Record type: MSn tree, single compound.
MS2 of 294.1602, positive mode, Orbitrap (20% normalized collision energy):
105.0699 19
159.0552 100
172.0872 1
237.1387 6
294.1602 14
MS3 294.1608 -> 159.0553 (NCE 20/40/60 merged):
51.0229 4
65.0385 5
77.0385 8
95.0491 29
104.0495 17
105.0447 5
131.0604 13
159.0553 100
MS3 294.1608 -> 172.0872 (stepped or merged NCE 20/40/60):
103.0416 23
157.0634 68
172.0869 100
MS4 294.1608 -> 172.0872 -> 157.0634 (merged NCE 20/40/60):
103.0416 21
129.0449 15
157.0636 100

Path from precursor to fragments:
C18H20N3O+ -(C9H13N)-> C9H7N2O+
C18H20N3O+ -(C8H10O)-> C10H10N3+ -(CH3)-> C9H7N3+
{"adduct": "[M+H]+", "formula": "C18H19N3O", "smiles": "Cc1cccc(CN(C)C(=O)c2cnn3ccc(C)cc23)c1"}
